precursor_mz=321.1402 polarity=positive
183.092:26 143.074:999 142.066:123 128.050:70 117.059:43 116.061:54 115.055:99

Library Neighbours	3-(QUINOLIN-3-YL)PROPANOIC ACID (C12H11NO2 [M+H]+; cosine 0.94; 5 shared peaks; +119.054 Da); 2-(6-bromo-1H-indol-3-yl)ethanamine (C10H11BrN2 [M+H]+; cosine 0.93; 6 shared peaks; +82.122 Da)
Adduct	[M+H]+
Candidate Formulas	C20H17FN2O (+1.3 ppm), C12H21FN4O3S (+3.4 ppm), C20H20N2S (-5.6 ppm); 45 CHNOPSFCl formulas within 10 ppm
Formula	C20H17FN2O
Smiles	Cc1cc(C(=O)NC2CC2c2cccc(F)c2)c2ccccc2n1
Instrument	Bruker timsTOF Pro 2
Collision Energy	60 eV
Ccs	167.0
